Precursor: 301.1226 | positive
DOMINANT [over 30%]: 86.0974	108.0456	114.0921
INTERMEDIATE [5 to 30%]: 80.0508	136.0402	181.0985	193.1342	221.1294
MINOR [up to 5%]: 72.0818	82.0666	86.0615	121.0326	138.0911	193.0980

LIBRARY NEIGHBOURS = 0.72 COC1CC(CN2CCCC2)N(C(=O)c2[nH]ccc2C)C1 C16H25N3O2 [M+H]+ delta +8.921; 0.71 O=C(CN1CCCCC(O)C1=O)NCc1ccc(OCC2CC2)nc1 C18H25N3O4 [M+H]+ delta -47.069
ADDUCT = [M+H]+
CANDIDATE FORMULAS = C13H20N2O4S (+3.2 ppm), C11H22FO6P (+5.1 ppm), C10H16N6O5 (-9.6 ppm); 42 CHNOPSFCl formulas within 10 ppm
FORMULA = C13H20N2O4S
FRAGMENTS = 221.1294 C12H17N2O2+, 114.0921 C6H12NO+, 108.0456 C6H6NO+, 86.0974 C5H12N+, 80.0508 C5H6N+
NAME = 3-cyclopropyl-N-ethyl-N-(1-methanesulfonylpropan-2-yl)-1,2-oxazole-5-carboxamide
SMILES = CCN(C(=O)c1cc(C2CC2)no1)C(C)CS(C)(=O)=O
INSTRUMENT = Bruker timsTOF Pro 2
COLLISION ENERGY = 40 eV
CCS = 167.2
